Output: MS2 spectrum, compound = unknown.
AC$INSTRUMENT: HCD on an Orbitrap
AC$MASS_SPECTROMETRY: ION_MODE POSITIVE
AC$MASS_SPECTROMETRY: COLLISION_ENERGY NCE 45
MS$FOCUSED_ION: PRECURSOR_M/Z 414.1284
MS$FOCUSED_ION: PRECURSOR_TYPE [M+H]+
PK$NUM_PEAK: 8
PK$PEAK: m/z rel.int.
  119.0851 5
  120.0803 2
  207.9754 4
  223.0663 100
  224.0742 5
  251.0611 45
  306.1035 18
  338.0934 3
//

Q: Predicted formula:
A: C21H20FN3O3S
Q: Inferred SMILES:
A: COC(=O)C(CCSC)NC(=O)c1cc(-c2ccccn2)nc2cc(F)ccc12
